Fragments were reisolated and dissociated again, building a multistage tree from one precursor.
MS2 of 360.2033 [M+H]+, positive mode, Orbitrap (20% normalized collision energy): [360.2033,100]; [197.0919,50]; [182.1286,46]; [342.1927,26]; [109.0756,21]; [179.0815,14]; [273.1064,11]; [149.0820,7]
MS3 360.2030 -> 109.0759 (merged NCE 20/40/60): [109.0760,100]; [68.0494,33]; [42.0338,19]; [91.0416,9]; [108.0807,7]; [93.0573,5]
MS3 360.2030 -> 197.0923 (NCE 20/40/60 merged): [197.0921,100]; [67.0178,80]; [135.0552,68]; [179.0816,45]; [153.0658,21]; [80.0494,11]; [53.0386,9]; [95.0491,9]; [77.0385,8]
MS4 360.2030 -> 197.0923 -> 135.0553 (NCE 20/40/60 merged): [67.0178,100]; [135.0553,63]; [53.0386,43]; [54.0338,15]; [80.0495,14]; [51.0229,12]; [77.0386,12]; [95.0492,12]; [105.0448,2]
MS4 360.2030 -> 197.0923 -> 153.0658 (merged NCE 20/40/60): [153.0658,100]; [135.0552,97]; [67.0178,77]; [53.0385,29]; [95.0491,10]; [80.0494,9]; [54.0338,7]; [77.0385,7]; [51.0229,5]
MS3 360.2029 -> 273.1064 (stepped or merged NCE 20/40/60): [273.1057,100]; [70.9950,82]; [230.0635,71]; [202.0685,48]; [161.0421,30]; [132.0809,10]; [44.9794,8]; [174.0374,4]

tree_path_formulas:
C18H26N5O3+ -(C12H17N3O3)-> C6H9N2+
Q: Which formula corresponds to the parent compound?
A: C18H25N5O3
Q: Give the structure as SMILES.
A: Cc1noc(C2(C)CCN(C(=O)c3n[nH]c4c3CC(C)OC4C)CC2)n1
